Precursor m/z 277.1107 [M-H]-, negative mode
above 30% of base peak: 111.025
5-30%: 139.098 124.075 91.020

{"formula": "C13H15FN4O2", "precursor_ion": "C13H14FN4O2-", "smiles": "CC(C)c1nc(NC(=O)c2c(O)cccc2F)n(C)n1", "name": "2-fluoro-6-hydroxy-N-[1-methyl-3-(propan-2-yl)-1H-1,2,4-triazol-5-yl]benzamide", "instrument": "Bruker timsTOF Pro 2", "collision_energy": "40 eV", "ccs": "167.0"}
